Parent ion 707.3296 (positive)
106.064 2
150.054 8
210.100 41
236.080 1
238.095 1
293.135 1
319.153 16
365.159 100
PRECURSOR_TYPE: [2M+Na]+. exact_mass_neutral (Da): 342.1692. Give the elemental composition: C18H22N4O3. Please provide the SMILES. c1ccnn1Cc1ccccc1CNC(=O)CN1CCCC1C(=O)O. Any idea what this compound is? (2R)-1-{[({2-[(1H-pyrazol-1-yl)methyl]phenyl}methyl)carbamoyl]methyl}pyrrolidine-2-carboxylic acid. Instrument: Bruker timsTOF Pro 2. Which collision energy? 60 eV. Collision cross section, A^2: 257.0.
